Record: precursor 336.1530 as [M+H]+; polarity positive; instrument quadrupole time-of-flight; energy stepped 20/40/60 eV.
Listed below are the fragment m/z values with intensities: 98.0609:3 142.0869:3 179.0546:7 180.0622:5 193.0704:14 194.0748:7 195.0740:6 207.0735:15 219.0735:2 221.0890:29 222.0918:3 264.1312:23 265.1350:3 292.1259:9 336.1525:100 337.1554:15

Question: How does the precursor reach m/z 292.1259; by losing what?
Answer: C2H4O
Question: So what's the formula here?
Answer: C17H19F2N3O2
Question: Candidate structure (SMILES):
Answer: Cc1cc(N2CCN(C(=O)C(C)O)CC2)c2ccc(F)c(F)c2n1
